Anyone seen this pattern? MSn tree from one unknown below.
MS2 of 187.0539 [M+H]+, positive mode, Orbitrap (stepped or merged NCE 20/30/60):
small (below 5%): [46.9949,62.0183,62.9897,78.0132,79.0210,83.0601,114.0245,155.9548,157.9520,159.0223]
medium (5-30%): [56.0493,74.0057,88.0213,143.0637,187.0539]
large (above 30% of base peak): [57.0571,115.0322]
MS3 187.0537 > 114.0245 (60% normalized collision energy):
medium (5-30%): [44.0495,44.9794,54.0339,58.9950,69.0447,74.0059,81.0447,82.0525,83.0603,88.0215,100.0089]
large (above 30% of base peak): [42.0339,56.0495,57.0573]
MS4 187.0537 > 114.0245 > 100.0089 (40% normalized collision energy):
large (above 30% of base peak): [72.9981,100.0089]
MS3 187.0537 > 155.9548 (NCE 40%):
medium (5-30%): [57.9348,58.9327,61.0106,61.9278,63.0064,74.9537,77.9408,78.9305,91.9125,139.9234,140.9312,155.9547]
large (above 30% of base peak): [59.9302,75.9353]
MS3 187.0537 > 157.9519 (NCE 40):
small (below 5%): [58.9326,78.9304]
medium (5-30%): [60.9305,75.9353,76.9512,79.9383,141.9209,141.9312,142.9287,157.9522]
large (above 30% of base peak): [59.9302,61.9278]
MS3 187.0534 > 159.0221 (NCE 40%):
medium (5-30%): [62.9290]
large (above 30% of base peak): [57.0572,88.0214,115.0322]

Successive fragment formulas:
C7H11N2O2S+ -(C3H5O2)-> C4H6N2S+ -(CH2)-> C3H4N2S+
C7H11N2O2S+ -(C2H4)-> C5H7N2O2S+
{"formula": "C7H10N2O2S", "smiles": "CCOC(=O)n1ccn(C)c1=S", "name": "Carbimazole"}
